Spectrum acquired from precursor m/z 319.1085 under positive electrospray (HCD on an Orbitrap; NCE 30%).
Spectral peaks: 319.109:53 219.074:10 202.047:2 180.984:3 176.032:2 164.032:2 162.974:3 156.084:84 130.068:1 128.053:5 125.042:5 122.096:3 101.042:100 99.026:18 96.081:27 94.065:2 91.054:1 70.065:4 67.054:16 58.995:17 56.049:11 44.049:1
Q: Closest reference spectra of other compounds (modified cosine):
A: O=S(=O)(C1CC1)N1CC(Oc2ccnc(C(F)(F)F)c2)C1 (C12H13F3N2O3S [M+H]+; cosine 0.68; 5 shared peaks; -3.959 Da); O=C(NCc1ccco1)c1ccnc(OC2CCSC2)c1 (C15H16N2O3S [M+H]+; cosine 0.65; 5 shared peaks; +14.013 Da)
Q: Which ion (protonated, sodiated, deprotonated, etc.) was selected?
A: [M+H]+
Q: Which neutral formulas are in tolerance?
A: C14H17F3N2OS (-0.5 ppm), C12H19F4O3P (+1.4 ppm), C8H17ClF2N6O3 (-2.0 ppm), C9H21ClFN4O3P (-3.6 ppm); 35 CHNOPSFCl formulas within 5 ppm
Q: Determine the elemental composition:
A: C14H17F3N2OS
Q: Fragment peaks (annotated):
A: 156.084 C8H14NS+, 101.042 C5H9S+, 99.026 C5H7S+, 96.081 C6H10N+, 58.995 C2H3S+
Q: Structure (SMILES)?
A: FC(F)(F)c1cc(OC2CN(C3CCSCC3)C2)ccn1
